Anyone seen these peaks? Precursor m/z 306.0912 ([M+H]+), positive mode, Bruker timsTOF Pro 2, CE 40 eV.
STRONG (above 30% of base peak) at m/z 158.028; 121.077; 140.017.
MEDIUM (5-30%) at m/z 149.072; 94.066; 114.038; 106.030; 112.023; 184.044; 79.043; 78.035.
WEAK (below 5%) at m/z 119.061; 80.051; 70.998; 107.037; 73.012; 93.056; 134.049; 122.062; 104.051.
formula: C14H15N3O3S
smiles: Cc1nc(C)c(C(=O)OCCNC(=O)c2ccncc2)s1
